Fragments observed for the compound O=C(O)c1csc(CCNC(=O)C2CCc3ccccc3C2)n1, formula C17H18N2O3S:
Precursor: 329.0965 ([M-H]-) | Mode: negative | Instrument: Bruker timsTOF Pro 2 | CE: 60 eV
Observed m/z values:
#Ion m/z	norm. int. (%)	assignment
86.007	58	C3H4NS-
115.055	5	C9H7-
127.033	100	C5H7N2S-
129.072	6	C10H9-
154.068	6	C11H8N-
156.082	9	C11H10N-
174.092	39	C11H12NO-
198.092	30
CCS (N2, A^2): 180.7
